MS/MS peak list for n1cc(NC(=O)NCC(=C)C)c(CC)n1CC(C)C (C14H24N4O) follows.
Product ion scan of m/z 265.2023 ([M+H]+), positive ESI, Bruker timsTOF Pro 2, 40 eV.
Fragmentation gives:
**abundant (above 30% of base peak)** 138.0668 [C6H8N3O+]
**less abundant (5-30%)** 72.0811 [C4H10N+], 95.0610 [C5H7N2+], 110.0354, 194.1294 [C10H16N3O+]
**low abundance (below 5%)** 110.0719 [C5H8N3+], 112.0878 [C5H10N3+], 121.0406 [C6H5N2O+]
